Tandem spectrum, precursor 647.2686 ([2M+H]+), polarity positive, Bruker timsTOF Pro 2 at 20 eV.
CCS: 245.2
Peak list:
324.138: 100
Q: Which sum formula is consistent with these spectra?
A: C15H21N3O3S
